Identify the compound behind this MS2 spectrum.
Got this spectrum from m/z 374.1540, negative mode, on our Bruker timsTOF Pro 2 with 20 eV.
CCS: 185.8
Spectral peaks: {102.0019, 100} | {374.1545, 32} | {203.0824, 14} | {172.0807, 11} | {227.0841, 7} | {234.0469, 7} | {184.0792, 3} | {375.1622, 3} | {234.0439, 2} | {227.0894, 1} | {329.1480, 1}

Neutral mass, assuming [M-H]-: 374.1540 + 1.0073 = 375.1613 Da.
Even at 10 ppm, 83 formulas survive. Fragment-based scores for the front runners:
C19H25N3O3S -1.0 ppm, 96%
C14H26ClN7OS +1.3 ppm, 95%
C13H26N7O2PS +1.7 ppm, 98%
C12H22FN9O2S +3.1 ppm, 96%
Parsimony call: C19H25N3O3S (-1.0 ppm, RDBE 9) beats C13H26N7O2PS, which covers the fragments equally but needs more heteroatom kinds.
Fragment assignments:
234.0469 C11H10N2O2S-, loss of C8H14NO
203.0824 C11H11N2O2-, loss of C8H13NOS
184.0792 C9H14NOS-, loss of C10H10N2O2
172.0807 C8H14NOS-, loss of C11H10N2O2
102.0019 C3H4NOS-, loss of C16H20N2O2
Which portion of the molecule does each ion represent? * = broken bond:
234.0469 *SCc1nc(-c2ccccc2OCC)no1
203.0824 *Cc1nc(-c2ccccc2OCC)no1
184.0792 *CSCC(=O)NC1CCCCC1
172.0807 *SCC(=O)NC1CCCCC1
Verdict: CCOc1ccccc1-c1noc(CSCC(=O)NC2CCCCC2)n1 (formula C19H25N3O3S).
